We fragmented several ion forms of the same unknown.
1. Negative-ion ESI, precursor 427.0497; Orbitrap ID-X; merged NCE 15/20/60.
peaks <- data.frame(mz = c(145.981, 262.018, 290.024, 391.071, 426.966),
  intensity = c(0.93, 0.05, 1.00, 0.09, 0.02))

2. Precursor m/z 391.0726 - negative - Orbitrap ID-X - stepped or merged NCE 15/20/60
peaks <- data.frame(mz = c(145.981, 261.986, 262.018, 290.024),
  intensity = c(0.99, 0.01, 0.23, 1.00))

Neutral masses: 392.0803 from 427.0497 as [M+Cl]-; 392.0799 from 391.0726 as [M-H]-.
1. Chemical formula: C16H14ClFN6O3
2. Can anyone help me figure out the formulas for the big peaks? from the [M-H]- precursor, 145.981 C5H2ClFNO-
3. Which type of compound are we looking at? Organoheterocyclic compounds > Azoles > Tetrazoles
4. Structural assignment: NC(CC(=O)O)Cn1nnc(-c2ccc(Oc3ncc(Cl)cc3F)cc2)n1
